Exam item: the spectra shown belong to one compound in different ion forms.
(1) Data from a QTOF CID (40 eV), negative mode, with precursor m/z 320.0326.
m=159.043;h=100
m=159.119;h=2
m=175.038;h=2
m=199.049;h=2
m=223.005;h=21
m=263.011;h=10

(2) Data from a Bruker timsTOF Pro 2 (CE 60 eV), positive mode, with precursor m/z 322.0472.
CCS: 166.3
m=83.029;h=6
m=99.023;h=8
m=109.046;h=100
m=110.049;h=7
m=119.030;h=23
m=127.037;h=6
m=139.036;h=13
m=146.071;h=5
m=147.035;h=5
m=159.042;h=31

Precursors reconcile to 321.0399 from 320.0326 as [M-H]-, 321.0399 from 322.0472 as [M+H]+.
FORMULA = C11H10F3N3O3S
FRAGMENTS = from the [M-H]- precursor, 223.005 C8H6F3O2S-, 159.043 C8H6F3-
SMILES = Cc1nc(NS(=O)(=O)c2ccc(C)c(C(F)(F)F)c2)no1
